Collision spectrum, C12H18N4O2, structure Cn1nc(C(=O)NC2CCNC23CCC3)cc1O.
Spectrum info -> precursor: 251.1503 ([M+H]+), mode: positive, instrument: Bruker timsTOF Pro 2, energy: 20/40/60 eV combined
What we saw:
251.151(100) 234.124(12) 222.124(16) 142.062(11) 125.035(100) 124.051(5) 110.097(70) 98.096(8) 82.065(19) 81.070(8) 79.054(3) 77.038(4) 68.013(4)
